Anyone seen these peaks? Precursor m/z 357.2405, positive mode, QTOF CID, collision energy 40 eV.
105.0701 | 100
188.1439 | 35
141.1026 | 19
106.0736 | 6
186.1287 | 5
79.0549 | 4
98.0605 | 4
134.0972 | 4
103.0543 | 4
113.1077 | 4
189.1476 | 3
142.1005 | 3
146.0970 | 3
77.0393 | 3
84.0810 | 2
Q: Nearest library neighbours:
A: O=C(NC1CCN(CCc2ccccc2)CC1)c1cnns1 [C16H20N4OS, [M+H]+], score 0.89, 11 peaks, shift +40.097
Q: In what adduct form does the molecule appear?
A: [M+H]+
Q: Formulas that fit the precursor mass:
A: C19H28N6O (+2.1 ppm), C18H33ClN4O (-3.0 ppm), C16H34F2N2O2S (+6.5 ppm); 26 CHNOPSFCl formulas within 10 ppm
Q: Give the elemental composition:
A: C19H28N6O
Q: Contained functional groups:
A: amide; tertiary amine; benzene ring; piperidine
Q: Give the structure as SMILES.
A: CC(C)c1nnnn1CC(=O)NC1CCN(CCc2ccccc2)CC1
